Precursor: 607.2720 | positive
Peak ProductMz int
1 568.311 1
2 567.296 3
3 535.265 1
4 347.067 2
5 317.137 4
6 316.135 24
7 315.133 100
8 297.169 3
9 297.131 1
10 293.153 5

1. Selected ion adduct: [2M+Na]+
2. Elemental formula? C15H20N2O4
3. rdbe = 7
4. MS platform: Bruker timsTOF Pro 2
5. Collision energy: stepped 20/40/60 eV
6. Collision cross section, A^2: 225.4
